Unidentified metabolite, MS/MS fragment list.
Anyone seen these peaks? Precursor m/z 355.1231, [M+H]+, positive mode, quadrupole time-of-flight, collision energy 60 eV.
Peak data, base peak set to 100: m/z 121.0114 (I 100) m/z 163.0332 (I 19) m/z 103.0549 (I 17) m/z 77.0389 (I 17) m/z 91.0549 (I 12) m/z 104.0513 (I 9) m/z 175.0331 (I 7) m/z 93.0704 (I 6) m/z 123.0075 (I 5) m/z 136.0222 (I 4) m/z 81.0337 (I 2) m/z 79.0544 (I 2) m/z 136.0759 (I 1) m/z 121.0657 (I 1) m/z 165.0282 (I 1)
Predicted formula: C18H18N4O2S
Structure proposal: O=C(NCc1nnc(-c2ccccc2)s1)N1CCCC1c1ccco1
